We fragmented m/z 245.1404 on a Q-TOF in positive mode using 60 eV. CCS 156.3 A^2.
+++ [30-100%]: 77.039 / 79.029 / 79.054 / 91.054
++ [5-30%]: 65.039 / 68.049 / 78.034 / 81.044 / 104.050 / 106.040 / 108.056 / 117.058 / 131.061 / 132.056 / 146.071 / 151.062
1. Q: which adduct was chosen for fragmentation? [M+H]+
2. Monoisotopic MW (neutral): 244.1324
3. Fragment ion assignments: 91.054 C7H7+, 79.029 C4H3N2+, 77.039 C6H5+
4. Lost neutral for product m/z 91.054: C6H10N4O
5. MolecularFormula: C13H16N4O
6. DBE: 8
7. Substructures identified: amide, aniline nitrogen, pyrrolidine
8. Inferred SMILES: NC(=O)c1ccc(N2CC3CC=CCC3C2)nn1
